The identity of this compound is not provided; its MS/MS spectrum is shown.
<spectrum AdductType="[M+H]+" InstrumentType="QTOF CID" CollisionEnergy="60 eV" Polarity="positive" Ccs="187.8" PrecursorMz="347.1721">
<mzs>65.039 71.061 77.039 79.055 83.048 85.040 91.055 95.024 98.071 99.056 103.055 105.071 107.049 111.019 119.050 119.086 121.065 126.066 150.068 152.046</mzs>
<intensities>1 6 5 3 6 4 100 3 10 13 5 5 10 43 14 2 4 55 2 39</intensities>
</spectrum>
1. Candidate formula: C17H22N4O4
2. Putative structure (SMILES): C(OC)C(NC(=O)Nc1cncnc1OC)c1ccc(OCC)cc1
